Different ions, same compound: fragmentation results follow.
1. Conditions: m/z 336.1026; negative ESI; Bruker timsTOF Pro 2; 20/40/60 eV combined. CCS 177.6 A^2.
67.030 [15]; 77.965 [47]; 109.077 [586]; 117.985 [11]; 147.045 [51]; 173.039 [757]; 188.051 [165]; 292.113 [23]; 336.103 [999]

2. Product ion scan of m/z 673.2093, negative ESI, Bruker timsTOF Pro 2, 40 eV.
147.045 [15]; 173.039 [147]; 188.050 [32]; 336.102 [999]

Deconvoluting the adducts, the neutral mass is 337.1099 from 336.1026 as [M-H]-; 337.1083 from 673.2093 as [2M-H]-.
- MolecularFormula: C15H19N3O4S
- Major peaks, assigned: from the [2M-H]- precursor, 336.102 C15H18N3O4S-; 188.050 C6H10N3O2S-; 173.039 C6H9N2O2S-
- Translate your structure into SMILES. CC(C)n1cc(S(=O)(=O)NC(Cc2ccccc2)C(=O)O)cn1
- What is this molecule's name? (2R)-3-phenyl-2-[1-(propan-2-yl)-1H-pyrazole-4-sulfonamido]propanoic acid
